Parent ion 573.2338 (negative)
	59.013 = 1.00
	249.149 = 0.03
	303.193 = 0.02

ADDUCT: [M-H]-
CANDIDATE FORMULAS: C30H38O11 (-0.6 ppm), C21H35ClF4N8O4 (+0.8 ppm), C24H43Cl2F2N4O3P (-1.2 ppm); 265 CHNOPSFCl formulas within 5 ppm
FORMULA: C30H38O11
DIAGNOSTIC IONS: 59.013 = acetate or sugar cross-ring ion
CLASS: Prenol lipids
NP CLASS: Terpenoids; Triterpenoids
SMILES: CC(=O)OC1CC(O)C23COC(O)C1(C)C2CC(O)C1(C)C2C(=O)CC(c4ccoc4)C2(C)C(OC(C)=O)C(=O)C13
NAME: Isochuanliansu
MAIN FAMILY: Meliaceae
INSTRUMENT: Orbitrap ID-X
COLLISION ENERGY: NCE 60%
